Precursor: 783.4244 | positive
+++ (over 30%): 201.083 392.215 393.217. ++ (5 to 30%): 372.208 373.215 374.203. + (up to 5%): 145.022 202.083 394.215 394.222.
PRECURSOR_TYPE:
[2M+H]+
Formula:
C21H27F2N3O2
Interpreted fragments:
392.215 C21H28F2N3O2+; 372.208 C21H27FN3O2+; 201.083 C9H11F2N2O+
Deduced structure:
CC(C)Cn1ncc(C(=O)N2CCC(c3ccccc3)C(CO)C2)c1C(F)F
Instrument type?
Bruker timsTOF Pro 2
Which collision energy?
stepped 20/40/60 eV
CCS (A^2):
283.5
